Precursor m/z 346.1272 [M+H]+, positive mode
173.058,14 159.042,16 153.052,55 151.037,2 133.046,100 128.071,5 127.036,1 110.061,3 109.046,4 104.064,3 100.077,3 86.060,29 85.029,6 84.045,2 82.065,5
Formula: C16H18F3NO4
Fragments: 173.058 C9H8F3+; 159.042 C8H6F3+; 128.071 C6H10NO2+; 100.077 C5H10NO+; 86.060 C4H8NO+; 85.029 C4H5O2+; 82.065 C5H8N+
Smiles: O=C(O)CC1CN(C(=O)CCc2ccc(C(F)(F)F)cc2)CCO1
Instrument: Bruker timsTOF Pro 2
Collision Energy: 60 eV
Ccs: 168.5
